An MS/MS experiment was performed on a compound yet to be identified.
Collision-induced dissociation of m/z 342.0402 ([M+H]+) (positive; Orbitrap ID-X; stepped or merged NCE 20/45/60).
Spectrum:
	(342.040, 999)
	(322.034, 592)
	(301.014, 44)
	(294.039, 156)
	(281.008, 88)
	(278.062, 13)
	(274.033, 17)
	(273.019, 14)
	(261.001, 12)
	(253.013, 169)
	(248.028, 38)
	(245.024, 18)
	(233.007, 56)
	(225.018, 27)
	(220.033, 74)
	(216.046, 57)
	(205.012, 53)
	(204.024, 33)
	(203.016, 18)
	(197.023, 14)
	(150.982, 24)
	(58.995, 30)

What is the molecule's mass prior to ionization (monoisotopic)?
341.0333
What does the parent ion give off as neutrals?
FH (hydrogen fluoride) to 322.034
Anyone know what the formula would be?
C15H10F3NO3S
In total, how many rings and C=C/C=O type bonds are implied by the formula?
10
Contained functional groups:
phenol; benzene ring; thiazole; trifluoromethyl
Annotated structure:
Cc1nc(-c2c(C(F)(F)F)oc3cc(O)cc(C)c3c2=O)cs1
